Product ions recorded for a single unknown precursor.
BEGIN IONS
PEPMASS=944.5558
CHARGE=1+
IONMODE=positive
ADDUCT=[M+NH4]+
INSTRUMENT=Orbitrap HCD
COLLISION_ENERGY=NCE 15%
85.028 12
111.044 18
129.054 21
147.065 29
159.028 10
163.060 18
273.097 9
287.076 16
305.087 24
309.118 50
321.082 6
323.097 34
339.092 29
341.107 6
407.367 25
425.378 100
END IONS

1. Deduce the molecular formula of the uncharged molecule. C48H78O17
2. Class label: Prenol lipids / Terpene glycosides
3. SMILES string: CC1OC(OC2C(OC3C(OC4CCC5(C)C(CCC6(C)C5CC=C5C7CC(C)(C)CC(O)C7(C)CCC56C)C4(C)C)OC(C(=O)O)C(O)C3O)OC(CO)C(O)C2O)C(O)C(O)C1O
4. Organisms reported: Pueraria montana, Abrus precatorius
